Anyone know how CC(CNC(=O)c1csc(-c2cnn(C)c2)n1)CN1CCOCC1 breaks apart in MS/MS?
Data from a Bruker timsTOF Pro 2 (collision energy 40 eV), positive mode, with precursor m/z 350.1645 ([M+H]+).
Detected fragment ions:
Peak m/z	120.056	164.028	191.039	192.023	210.034	221.050	263.097
Height	2	2	14	100	4	16	20
assignment	-	C7H6N3S+	C8H7N4S+	C8H6N3OS+	-	C9H9N4OS+	C12H15N4OS+
CCS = 187.3
